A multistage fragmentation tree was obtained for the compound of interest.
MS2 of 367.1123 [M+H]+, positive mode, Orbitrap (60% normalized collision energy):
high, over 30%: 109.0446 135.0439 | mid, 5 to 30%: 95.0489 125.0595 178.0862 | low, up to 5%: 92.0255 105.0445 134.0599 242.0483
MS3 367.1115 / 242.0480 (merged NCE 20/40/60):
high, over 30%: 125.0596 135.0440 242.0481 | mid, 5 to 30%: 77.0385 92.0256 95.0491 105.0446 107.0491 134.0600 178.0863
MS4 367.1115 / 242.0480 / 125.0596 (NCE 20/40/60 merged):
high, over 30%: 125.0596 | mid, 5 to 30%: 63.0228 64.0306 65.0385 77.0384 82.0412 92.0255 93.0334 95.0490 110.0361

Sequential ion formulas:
C17H20FN2O4S+, minus C7H8FN gives C10H12NO4S+
formula	C17H19FN2O4S
smiles	COc1cccc(C(=O)NCCS(=O)(=O)NCc2ccc(F)cc2)c1
